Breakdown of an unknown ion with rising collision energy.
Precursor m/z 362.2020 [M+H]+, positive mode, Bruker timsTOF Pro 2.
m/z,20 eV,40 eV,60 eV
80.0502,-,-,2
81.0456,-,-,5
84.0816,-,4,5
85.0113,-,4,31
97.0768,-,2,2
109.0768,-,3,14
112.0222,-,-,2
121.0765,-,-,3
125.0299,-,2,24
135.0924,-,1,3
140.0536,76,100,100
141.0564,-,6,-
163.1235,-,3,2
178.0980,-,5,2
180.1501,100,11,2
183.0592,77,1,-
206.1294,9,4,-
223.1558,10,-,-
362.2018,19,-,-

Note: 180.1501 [C10H18N3+] is the top peak at low CE, replaced by 140.0536 [C7H10NS+] once the energy is high.
{"fragments": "183.0592 C8H11N2OS+; 180.1501 C10H18N3+; 140.0536 C7H10NS+; 125.0299 C6H7NS+; 109.0768 C6H9N2+", "formula": "C18H27N5OS", "smiles": "CCc1nc(C(C)NC(=O)N2CCC(c3cnn(CC)c3)CC2)cs1"}
